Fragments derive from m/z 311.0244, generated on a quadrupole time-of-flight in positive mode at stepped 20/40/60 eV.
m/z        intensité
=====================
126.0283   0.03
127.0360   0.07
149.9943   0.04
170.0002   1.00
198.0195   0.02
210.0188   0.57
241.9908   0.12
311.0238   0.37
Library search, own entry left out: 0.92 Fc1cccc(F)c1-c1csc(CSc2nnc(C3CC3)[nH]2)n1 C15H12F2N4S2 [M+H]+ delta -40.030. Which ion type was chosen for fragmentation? [M+H]+. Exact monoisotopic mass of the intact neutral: 310.0158. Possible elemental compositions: C12H8F2N4S2 (+4.1 ppm), C10H18Cl2F2S2 (-7.7 ppm), C7H9ClFN6O3P (+8.0 ppm); 94 CHNOPSFCl formulas within 10 ppm. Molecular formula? C12H8F2N4S2. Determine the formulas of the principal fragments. 241.9908 C10H6F2NS2+; 210.0188 C10H6F2NS+. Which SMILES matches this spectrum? Fc1cccc(F)c1-c1csc(CSc2nnc[nH]2)n1.
